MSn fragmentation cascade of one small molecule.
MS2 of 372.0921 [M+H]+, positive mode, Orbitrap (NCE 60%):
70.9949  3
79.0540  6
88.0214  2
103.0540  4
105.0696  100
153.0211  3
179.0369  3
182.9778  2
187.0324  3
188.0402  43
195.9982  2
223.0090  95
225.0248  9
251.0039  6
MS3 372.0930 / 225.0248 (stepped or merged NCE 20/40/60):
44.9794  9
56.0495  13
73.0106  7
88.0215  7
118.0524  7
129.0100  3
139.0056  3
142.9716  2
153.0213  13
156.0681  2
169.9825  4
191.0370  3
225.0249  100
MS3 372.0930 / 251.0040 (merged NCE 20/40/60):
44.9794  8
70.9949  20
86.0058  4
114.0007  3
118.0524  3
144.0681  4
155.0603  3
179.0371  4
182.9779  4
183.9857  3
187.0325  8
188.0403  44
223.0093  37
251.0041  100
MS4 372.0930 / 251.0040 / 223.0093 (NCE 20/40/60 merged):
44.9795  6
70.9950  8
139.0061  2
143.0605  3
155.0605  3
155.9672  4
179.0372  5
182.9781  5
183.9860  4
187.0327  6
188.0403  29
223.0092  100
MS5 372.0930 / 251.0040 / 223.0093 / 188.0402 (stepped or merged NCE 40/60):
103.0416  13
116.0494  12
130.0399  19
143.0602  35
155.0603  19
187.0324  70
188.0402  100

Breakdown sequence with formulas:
C19H19ClN3OS+, minus C9H9NO gives C10H10ClN2S+
C19H19ClN3OS+, minus C8H11N gives C11H8ClN2OS+, minus CO gives C10H8ClN2S+, minus Cl gives C10H8N2S+
{"formula": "C19H18ClN3OS", "smiles": "O=C(Cc1csc(Nc2cccc(Cl)c2)n1)NCCc1ccccc1"}
